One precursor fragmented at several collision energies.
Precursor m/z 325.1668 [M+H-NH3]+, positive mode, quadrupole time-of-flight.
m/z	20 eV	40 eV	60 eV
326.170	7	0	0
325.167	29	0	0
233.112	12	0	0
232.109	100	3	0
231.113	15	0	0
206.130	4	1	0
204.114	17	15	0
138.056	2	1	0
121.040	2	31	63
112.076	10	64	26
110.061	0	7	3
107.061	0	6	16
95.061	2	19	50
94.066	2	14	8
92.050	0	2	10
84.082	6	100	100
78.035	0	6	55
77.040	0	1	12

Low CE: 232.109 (C12H14N3O2+) most intense. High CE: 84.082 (C5H10N+) most intense.
FORMULA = C18H23N5O2
SMILES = Cc1[nH]ncc1C(=O)NCC(=O)N1CCN(Cc2ccccc2)CC1
